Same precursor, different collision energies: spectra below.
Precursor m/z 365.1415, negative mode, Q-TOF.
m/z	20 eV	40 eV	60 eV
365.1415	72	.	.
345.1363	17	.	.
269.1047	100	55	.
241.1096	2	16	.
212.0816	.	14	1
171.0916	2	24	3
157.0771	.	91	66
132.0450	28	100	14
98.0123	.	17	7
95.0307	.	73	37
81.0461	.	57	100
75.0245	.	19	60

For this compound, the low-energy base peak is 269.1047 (C14H13N4O2-) and the high-energy base peak is 81.0461 (C4H5N2-).
Adduct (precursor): [M-H]-. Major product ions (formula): 345.1363 C20H17N4O2-; 269.1047 C14H13N4O2-; 241.1096 C13H13N4O-; 212.0816 C12H10N3O-; 171.0916 C11H11N2-; 157.0771 C10H9N2-; 132.0450 C8H6NO-; 98.0123 C3H2N2O2-. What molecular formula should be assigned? C20H19FN4O2. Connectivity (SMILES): Cc1nccn1-c1ccccc1CNC(=O)CNC(=O)c1ccccc1F. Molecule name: 2-[(2-fluorophenyl)formamido]-N-{[2-(2-methyl-1H-imidazol-1-yl)phenyl]methyl}acetamide.
